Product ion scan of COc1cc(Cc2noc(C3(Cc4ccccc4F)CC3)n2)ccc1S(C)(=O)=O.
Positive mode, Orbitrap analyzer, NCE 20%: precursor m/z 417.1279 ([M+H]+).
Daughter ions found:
136.0755	4
149.0761	34
157.0647	17
162.0786	5
163.0867	15
176.0633	7
177.0711	100
317.1291	2
337.1345	4
338.1422	36
417.1273	30
